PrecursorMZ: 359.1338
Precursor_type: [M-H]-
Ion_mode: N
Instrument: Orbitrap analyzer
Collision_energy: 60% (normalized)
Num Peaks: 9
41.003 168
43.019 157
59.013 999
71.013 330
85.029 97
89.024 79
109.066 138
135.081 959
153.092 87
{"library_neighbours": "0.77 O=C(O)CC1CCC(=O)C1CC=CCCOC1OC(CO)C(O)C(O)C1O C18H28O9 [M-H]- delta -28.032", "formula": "C16H24O9", "fragments": "153.092 C9H13O2-; 135.081 C9H11O-; 109.066 C7H9O-; 85.029 C4H5O2-; 71.013 C3H3O2-; 59.013 C2H3O2-; 43.019 C2H3O-; 41.003 C2HO-", "class": "Lipids and lipid-like molecules > Prenol lipids > Terpene glycosides", "smiles": "CC1CCC2C(C(=O)O)=COC(OC3OC(CO)C(O)C(O)C3O)C12", "reported_from": "Argylia radiata, Nepeta cataria, Pedicularis verticillata and others"}
